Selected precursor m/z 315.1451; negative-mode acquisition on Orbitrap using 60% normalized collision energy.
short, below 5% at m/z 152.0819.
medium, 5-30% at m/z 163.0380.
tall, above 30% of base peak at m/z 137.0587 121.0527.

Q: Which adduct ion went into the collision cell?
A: [M-H]-
Q: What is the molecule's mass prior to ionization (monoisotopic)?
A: 316.1535
Q: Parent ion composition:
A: C16H19N4O3-
Q: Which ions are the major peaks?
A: 163.0380 C7H5N3O2-, 152.0819 C7H10N3O-, 137.0587 C6H7N3O-
Q: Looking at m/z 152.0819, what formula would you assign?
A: C7H10N3O-
Q: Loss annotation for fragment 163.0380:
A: C9H14NO
Q: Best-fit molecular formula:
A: C16H20N4O3
Q: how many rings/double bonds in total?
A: 9
Q: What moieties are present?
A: methoxy, urea, benzene ring, pyrimidine
Q: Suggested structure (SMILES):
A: COc1ccc(NC(=O)Nc2c(C)nc(OC)nc2C)c(C)c1
